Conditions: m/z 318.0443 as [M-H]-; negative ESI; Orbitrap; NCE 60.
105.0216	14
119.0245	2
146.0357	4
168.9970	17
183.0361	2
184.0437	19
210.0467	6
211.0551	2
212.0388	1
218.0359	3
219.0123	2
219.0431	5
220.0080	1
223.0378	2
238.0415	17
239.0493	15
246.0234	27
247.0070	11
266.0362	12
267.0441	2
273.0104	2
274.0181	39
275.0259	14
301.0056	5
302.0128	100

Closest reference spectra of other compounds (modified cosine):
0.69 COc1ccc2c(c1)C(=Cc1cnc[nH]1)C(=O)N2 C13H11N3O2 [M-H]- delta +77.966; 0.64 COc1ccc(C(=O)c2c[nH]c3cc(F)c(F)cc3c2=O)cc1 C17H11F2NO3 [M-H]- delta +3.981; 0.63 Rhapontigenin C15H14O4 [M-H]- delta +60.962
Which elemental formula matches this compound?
C15H11ClFN3O2
Assign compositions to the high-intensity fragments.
302.0128 C14H6ClFN3O2-, 274.0181 C13H6ClFN3O-, 266.0362 C14H5FN3O2-, 238.0415 C13H5FN3O-, 146.0357 C7H4N3O-
Deduced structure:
COc1cc2ncnc(Nc3ccc(F)c(Cl)c3)c2cc1O
